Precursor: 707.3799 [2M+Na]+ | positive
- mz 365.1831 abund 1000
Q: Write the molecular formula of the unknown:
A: C20H26N2O3
Q: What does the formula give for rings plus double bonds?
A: 9
Q: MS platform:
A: Bruker timsTOF Pro 2
Q: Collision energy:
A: 40 eV
Q: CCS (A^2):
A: 256.2
